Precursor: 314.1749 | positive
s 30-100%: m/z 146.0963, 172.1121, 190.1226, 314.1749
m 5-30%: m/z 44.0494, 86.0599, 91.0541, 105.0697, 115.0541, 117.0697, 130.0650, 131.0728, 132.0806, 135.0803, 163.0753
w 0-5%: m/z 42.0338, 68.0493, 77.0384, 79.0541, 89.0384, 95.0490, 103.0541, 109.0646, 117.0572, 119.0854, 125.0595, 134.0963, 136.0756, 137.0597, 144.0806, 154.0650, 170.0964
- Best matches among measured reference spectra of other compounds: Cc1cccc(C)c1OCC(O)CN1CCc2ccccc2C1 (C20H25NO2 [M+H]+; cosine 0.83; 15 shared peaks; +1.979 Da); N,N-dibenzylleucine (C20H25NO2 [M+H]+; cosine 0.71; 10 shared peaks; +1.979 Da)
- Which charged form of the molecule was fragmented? [M+H]+
- What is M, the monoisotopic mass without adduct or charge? 313.1678
- Which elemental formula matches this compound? C19H23NO3
- Identify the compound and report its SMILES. COc1cccc(OCC(O)CN2CCc3ccccc3C2)c1
- MS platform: Orbitrap ID-X, MSn scans merged into one pseudo-MS2
- Which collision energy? stepped or merged NCE 20/40/45/60
